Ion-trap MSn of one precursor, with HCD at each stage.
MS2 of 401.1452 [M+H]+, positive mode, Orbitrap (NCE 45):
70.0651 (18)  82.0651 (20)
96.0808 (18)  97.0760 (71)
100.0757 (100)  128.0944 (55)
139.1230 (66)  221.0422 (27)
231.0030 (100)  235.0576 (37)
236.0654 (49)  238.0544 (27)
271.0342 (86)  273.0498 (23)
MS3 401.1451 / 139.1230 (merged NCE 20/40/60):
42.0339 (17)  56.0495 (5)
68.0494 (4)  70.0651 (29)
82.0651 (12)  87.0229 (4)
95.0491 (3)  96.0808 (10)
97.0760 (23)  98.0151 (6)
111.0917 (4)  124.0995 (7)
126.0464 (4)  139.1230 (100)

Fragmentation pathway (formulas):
C22H26ClN2OS+, minus C14H11ClOS gives C8H15N2+
Q: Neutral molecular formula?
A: C22H25ClN2OS
Q: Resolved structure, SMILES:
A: OCCN1CCN(CCC=C2c3ccccc3Sc3ccc(Cl)cc32)CC1
Q: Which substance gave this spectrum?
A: Zuclopenthixol
